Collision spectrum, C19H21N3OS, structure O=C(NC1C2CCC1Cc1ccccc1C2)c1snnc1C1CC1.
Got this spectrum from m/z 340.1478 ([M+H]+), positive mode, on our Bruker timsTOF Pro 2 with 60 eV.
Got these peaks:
m/z, Relative, assignment
129.0706, 100, C10H9+
128.0628, 91, C10H8+
84.0038, 33, 
127.0551, 32, C10H7+
141.0707, 31, C11H9+
115.0550, 28, C9H7+
117.0706, 25, C9H9+
91.0550, 24, C7H7+
97.0115, 23, 
127.0333, 11, C5H7N2S+
143.0864, 10, C11H11+
105.0708, 9, C8H9+
154.0777, 6, C12H10+
70.9957, 5, 
169.1016, 3, C13H13+
153.0706, 3, C12H9+
77.0396, 3, C6H5+
Collision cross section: 181.2
